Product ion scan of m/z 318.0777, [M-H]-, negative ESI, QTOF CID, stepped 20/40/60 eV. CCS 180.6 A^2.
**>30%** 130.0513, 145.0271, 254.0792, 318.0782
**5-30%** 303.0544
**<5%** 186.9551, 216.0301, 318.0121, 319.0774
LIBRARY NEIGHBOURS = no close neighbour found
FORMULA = C14H16F3NO2S
PRECURSOR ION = C14H15F3NO2S-
RDBE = 6
SMILES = CS(=O)C1(CNC(=O)c2cccc(C(F)(F)F)c2)CCC1
